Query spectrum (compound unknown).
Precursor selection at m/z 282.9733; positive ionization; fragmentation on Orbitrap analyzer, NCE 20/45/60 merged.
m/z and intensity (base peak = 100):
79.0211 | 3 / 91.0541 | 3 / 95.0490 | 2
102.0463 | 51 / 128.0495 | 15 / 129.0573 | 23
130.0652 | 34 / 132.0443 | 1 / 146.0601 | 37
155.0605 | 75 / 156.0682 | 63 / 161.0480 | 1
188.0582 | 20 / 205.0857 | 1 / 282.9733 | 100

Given [M+H]+, one obtains M = 282.9733 - 1.0073 = 281.9660 Da.
Allowing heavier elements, C10H7IN2 fits at +2.2 ppm (RDBE 8).
Breaking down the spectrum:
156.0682 C10H8N2+, loss of an iodine radical (I)
155.0605 C10H7N2+, loss of hydrogen iodide (HI)
Parts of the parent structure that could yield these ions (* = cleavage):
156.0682 *c1cc(-c2ccccc2)ncn1
155.0605 *c1cc(-c2ccccc2)ncn1
Identified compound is 4-iodo-6-phenylpyrimidine; C10H7IN2; Ic1cc(-c2ccccc2)ncn1
